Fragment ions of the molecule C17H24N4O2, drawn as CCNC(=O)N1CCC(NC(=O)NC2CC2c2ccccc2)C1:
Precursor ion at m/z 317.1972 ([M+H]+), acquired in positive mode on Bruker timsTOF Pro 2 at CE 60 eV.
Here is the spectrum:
{"msms": [[70.0661, 8], [85.0403, 15], [87.0920, 4], [91.0550, 52], [111.0202, 2], [113.0715, 7], [115.0549, 100], [117.0707, 54]]}
